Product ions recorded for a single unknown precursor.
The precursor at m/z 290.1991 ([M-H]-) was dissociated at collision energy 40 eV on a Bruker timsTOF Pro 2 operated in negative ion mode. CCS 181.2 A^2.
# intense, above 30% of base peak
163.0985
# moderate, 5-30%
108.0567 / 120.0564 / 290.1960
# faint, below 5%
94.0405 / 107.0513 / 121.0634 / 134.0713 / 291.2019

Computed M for [M-H]-: 290.1991 + 1.0073 = 291.2064
10 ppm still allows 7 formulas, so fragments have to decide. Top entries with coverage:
C15H25N5O +1.6 ppm, 99%
C12H26FN5O2 -2.3 ppm, 1%
C15H33NS2 +3.2 ppm, 0%
C14H29NO5 +6.2 ppm, 75%
Anyone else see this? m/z 134.0713 fits C7H8N3- from C15H25N5O but nothing from C14H29NO5.
The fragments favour C15H25N5O (+1.6 ppm; RDBE 6).
Given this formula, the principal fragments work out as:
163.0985 C8H11N4-, loss of C7H13NO
120.0564 C6H6N3-, loss of C9H18N2O
108.0567 C5H6N3-, loss of C10H18N2O
94.0405 C4H4N3-, loss of C11H20N2O
Substructures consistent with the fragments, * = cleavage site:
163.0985 *CN1CCC(c2nnc[nH]2)CC1
The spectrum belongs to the C15H25N5O compound CC1CCCCN1C(=O)CN1CCC(c2nnc[nH]2)CC1.
